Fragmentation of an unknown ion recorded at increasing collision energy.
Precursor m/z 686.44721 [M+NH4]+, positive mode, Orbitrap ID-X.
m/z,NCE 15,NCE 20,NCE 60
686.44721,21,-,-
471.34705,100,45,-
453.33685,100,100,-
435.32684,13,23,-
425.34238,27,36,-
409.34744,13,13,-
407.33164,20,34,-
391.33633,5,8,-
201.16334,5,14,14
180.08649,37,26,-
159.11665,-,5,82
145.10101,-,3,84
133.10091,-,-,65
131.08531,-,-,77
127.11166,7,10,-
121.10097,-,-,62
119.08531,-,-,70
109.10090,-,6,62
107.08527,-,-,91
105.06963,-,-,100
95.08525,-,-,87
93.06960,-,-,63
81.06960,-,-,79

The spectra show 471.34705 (C30H47O4+) as the strongest signal at low energy, with 105.06963 (C8H9+) taking its place at high energy.
Formula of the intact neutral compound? C36H60O11
Structural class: Terpene glycosides
Structure, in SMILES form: CC(CCC(O)C(C)(C)O)C1CCC2(C)C3CCC4C(C)(C(=O)OC5OC(CO)C(O)C(O)C5O)C(O)CC(O)C45CC35CCC12C
